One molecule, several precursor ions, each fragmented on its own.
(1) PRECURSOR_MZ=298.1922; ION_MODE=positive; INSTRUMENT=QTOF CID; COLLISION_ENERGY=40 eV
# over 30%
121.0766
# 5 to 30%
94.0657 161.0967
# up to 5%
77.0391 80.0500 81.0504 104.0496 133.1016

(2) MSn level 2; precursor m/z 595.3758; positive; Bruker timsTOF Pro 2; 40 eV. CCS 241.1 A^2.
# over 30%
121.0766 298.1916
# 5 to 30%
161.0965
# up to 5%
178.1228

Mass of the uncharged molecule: 297.1849 from 298.1922 as [M+H]+, 297.1843 from 595.3758 as [2M+H]+.
formula: C18H23N3O
fragments: from the [M+H]+ precursor, 161.0967 C11H13O+, 121.0766 C7H9N2+, 94.0657 C6H8N+
smiles: CC(C)(C)c1cccc(C(=O)NC2CCc3cn[nH]c3C2)c1
name: 3-tert-butyl-N-(4,5,6,7-tetrahydro-1H-indazol-6-yl)benzamide
